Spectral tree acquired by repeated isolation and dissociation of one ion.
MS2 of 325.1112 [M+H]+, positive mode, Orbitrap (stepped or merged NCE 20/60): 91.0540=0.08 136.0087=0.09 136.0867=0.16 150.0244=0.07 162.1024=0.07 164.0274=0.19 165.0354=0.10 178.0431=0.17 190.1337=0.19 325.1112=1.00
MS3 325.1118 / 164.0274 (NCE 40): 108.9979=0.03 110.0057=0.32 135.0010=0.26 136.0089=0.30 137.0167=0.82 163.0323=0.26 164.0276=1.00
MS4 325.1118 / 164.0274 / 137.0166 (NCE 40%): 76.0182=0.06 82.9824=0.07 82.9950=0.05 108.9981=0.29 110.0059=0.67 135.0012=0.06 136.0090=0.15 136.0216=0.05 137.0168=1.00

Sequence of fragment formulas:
C17H17N4OS+, minus C10H11NO gives C7H6N3S+, minus CHN gives C6H5N2S+
- Which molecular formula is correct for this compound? C17H16N4OS
- Can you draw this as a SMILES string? O=C1CN(c2ncnc3ccsc23)CCN1Cc1ccccc1
